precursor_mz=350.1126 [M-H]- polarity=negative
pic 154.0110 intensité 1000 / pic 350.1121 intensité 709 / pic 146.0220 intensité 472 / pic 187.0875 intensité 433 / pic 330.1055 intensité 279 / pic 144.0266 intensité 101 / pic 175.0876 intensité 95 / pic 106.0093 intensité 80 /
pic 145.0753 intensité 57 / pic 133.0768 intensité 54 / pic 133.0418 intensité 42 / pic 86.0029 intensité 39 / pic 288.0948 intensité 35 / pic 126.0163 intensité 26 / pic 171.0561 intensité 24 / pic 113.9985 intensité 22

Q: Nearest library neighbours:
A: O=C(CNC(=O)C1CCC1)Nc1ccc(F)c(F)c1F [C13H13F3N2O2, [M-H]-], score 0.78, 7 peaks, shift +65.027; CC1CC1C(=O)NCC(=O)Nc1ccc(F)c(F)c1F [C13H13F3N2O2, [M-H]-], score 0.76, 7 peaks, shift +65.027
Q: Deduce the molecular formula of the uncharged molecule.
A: C17H16F3N3O2
Q: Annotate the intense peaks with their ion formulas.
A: 187.0875 C11H11N2O-; 154.0110 C7H2F2NO-; 146.0220 C6H3F3N-
Q: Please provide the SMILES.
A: CC(=O)Nc1cccc(NC(C)C(=O)Nc2ccc(F)c(F)c2F)c1
Q: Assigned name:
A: 2-[(3-acetamidophenyl)amino]-N-(2,3,4-trifluorophenyl)propanamide
Q: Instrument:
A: Bruker timsTOF Pro 2
Q: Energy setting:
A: 20/40/60 eV combined
Q: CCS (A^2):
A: 185.9
